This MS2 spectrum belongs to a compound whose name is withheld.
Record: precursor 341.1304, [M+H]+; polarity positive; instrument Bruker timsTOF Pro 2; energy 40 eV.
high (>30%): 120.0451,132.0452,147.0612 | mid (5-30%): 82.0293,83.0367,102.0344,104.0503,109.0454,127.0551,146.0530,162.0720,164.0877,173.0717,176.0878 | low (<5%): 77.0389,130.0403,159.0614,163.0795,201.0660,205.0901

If [M+H]+ is correct, the neutral compound is 341.1304 - 1.0073 = 340.1231 Da.
Accurate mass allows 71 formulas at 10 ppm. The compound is C19H17FN2O3 (+2.4 ppm, 12 rings plus double bonds).
Top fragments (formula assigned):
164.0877 C10H11FN+, loss of C9H7NO3
147.0612 C10H8F+, loss of C9H10N2O3
146.0530 C10H7F+, loss of C9H11N2O3
109.0454 C7H6F+, loss of C12H12N2O3; fluorobenzyl
102.0344 C7H4N+, loss of C12H14FNO3
Parts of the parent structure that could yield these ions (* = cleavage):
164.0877 *C1CC(c2cccc(F)c2)N(*)C1
109.0454 *C(*)c1cccc(F)c1
102.0344 *c1ccccc1C#N
It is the C19H17FN2O3 compound drawn as N#Cc1ccccc1OCC(=O)N1CC(O)CC1c1cccc(F)c1.
